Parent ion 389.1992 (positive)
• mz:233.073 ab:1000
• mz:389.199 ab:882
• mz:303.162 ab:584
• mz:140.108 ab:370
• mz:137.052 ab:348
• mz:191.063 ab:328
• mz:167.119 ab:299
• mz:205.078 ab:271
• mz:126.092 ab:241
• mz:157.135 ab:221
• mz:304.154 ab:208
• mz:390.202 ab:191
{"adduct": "[M+H]+", "formula": "C20H25FN4O3", "fragments": "303.162 C16H20FN4O+; 233.073 C12H10FN2O2+; 140.108 C8H14NO+", "smiles": "CCN1CCN(C(=O)CCCc2nc(-c3ccc(F)cc3)no2)C(C)(C)C1=O", "instrument": "Bruker timsTOF Pro 2", "collision_energy": "20/40/60 eV combined", "ccs": "194.6"}
